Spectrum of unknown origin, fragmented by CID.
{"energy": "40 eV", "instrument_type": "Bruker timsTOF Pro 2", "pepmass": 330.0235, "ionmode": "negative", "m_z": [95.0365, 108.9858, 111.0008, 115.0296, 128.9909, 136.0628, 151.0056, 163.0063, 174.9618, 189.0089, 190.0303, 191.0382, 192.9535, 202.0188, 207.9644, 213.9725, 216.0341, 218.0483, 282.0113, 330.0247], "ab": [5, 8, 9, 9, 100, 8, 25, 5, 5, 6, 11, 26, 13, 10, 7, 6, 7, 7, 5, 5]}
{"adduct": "[M-H]-", "neutral_mass": "331.0306", "precursor_ion": "C11H10ClFN5O2S-", "fragments": "207.9644 C6H4ClFNO2S-, 192.9535 C6H3ClFO2S-, 136.0628 C5H6N5-, 128.9909 C6H3ClF-, 111.0008 C6H4Cl-", "formula": "C11H11ClFN5O2S", "rdbe": "8", "groups": "sulfonamide, benzene ring, pyrrolidine, aryl fluoride, aryl chloride", "smiles": "O=S(=O)(c1ccc(Cl)cc1F)N1CCC(c2nn[nH]n2)C1"}
